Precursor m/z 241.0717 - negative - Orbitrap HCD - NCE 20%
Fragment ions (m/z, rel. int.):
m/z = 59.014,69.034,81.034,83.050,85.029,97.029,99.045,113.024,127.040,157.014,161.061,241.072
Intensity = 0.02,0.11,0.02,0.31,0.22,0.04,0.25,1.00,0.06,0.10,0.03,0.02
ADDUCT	[M-H]-
NEUTRAL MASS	242.0790
PRECURSOR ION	C11H13O6-
FRAGMENTS	157.014 C6H5O5-; 127.040 C6H7O3-; 113.024 C5H5O3-; 99.045 C5H7O2-; 97.029 C5H5O2-; 85.029 C4H5O2-; 83.050 C5H7O-; 69.034 C4H5O-
DIAGNOSTIC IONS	59.014 = acetate or sugar cross-ring ion
FORMULA	C11H14O6
RDBE	5
CLASS	Furanones
NP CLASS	Polyketides > Cyclic polyketides
GROUPS	lactone, alcohol
NAME	Massarilactone D
SMILES	CC=CC1OC2=C(C(=O)OC2(C)O)C(O)C1O
REPORTED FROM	Carpobrotus edulis
